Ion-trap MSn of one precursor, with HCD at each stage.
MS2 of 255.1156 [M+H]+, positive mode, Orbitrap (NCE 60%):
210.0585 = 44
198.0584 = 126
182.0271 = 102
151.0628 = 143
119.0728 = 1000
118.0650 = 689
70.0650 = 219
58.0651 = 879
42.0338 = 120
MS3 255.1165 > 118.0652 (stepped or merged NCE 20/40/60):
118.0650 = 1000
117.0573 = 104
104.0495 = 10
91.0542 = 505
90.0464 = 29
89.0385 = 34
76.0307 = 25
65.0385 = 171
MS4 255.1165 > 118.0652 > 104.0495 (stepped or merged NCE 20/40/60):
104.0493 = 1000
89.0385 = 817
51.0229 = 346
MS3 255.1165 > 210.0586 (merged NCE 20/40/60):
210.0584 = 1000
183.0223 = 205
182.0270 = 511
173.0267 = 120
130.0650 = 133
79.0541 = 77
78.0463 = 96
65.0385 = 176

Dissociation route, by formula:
C12H19N2O2S+ -(C4H11NO2S)-> C8H8N+ -(CH2)-> C7H6N+
C12H19N2O2S+ -(C2H7N)-> C10H12NO2S+
Question: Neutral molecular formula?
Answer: C12H18N2O2S
Question: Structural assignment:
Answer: CN1CCN(c2ccc(S(C)(=O)=O)cc2)CC1
